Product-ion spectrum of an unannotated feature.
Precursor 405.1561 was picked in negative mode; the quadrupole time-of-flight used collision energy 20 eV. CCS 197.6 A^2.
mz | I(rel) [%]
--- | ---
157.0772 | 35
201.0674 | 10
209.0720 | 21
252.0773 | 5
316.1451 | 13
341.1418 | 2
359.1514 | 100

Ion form [M+HCOO]-; neutral M computed as 405.1561 - 44.9982 = 360.1579.
Mass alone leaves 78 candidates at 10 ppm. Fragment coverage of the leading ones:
C11H18F2N10O2 -0.9 ppm, 100%
C21H20N4O2 -2.0 ppm, 100%
C14H17FN10O +2.3 ppm, 100%
C14H20N10S -3.9 ppm, 100%
Both C21H20N4O2 and C14H20N10S annotate the same product ions, yet the formula is C21H20N4O2 (-2.0 ppm, RDBE 14).
Fragment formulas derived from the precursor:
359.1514 C21H19N4O2-, loss of formic acid from the adduct (CH2O2)
316.1451 C20H18N3O-, loss of C2H3NO3
252.0773 C14H10N3O2-, loss of C8H11NO2
209.0720 C13H9N2O-, loss of C9H12N2O3
201.0674 C11H9N2O2-, loss of C11H12N2O2
157.0772 C10H9N2-, loss of C12H12N2O4
Fragments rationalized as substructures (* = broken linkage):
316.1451 *C1Cc2ccccc2CN1C(=O)c1cnn(-c2ccccc2C)c1
252.0773 *C(=O)C1Cc2ccccc2CN1C(=O)c1cnn(*)c1
201.0674 *C(=O)N1Cc2ccccc2CC1C(N)=O
157.0772 *c1cnn(-c2ccccc2C)c1
Identified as Cc1ccccc1-n1cc(C(=O)N2Cc3ccccc3CC2C(N)=O)cn1 (molecular formula C21H20N4O2).
Mirror-image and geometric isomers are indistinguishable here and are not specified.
